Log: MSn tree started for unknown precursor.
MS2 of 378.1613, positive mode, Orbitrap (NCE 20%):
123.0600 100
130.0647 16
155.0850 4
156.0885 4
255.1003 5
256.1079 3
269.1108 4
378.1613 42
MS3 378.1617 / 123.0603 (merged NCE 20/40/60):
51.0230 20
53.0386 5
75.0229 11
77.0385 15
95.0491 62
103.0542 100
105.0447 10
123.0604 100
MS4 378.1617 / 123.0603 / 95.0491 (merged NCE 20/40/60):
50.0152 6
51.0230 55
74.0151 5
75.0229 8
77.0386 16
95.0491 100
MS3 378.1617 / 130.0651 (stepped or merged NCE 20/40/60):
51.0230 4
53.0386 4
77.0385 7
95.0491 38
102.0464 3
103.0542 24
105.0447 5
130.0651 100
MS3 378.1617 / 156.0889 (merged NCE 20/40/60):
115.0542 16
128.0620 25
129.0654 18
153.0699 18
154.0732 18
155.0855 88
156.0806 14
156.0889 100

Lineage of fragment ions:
C22H21FN3O2+, minus C14H13N3O2 gives C8H8F+
C22H21FN3O2+, minus C13H13FN2O2 gives C9H8N+
Selected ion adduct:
[M+H]+
Chemical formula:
C22H20FN3O2
Which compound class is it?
Carboxylic acids and derivatives / Amino acids, peptides, and analogues
Identify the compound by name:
IM-12
Proposed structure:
C1(NCCc2ccc(F)cc2)=C(c2c(C)[nH]c3ccccc23)C(=O)N(C)C1=O
